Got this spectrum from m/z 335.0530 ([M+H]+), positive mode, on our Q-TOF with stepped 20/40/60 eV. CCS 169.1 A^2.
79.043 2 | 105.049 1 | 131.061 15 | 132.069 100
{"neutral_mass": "334.0446", "candidate_formulas": "C13H15ClO8 (+0.5 ppm), C15H14N2O3S2 (+3.4 ppm), C11H14N2O8S (-4.1 ppm), C11H12ClFN4O5 (-6.9 ppm), C9H10F4N2O7 (+9.9 ppm); 113 CHNOPSFCl formulas within 10 ppm", "formula": "C15H14N2O3S2", "precursor_ion": "C15H15N2O3S2+", "fragments": "132.069 C8H8N2+, 131.061 C8H7N2+", "groups": "sulfone, benzene ring, pyridine, imidazole", "smiles": "c12ccccn1cc(CS(=O)c1ccc(S(C)(=O)=O)cc1)n2"}
